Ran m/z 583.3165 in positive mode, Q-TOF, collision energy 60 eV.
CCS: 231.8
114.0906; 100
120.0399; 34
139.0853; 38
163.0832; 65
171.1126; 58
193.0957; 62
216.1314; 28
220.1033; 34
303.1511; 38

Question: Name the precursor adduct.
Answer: [2M+Na]+
Question: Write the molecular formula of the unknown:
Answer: C12H20N6O2
Question: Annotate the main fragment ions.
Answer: 193.0957 C8H14N2NaO2+, 171.1126 C8H15N2O2+, 139.0853 C5H12N2NaO+, 114.0906 C6H12NO+
Question: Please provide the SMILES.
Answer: COCC1(C(N)=O)CCCN1Cc1nnnn1C1CC1
